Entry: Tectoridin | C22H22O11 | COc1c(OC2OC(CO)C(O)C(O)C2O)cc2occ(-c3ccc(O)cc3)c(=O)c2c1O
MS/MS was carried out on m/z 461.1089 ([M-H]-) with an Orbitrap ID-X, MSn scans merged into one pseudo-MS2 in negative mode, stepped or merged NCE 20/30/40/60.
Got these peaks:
• (299.0560,100) = C16H11O6-
• (284.0326,84) = C15H8O6-
• (283.0248,32) = C15H7O6-
• (255.0298,20) = C14H7O5-
• (240.0428,16) = C14H8O4-
• (65.0032,14) = C4HO-
• (200.0479,11)
• (298.0483,10) = C16H10O6-
• (136.9880,10)
• (227.0349,9)
• (228.0427,8)
• (133.0296,8)
• (199.0400,7)
• (211.0400,6)
• (190.9986,5)
• (183.0451,4)
• (155.0502,4)
• (461.1086,4) = C22H21O11-
• (239.0349,3) = C14H7O4-
• (256.0376,3) = C14H8O5-
